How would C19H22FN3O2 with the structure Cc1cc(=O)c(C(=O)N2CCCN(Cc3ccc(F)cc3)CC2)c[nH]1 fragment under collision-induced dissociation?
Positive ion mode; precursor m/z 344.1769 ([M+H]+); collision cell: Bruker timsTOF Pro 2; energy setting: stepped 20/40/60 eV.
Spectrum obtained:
	109.046:0.44
	135.056:0.03
	136.040:0.34
	165.067:0.08
	166.104:0.07
	193.098:0.17
	209.146:0.04
	344.178:1.00
Collision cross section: 181.1
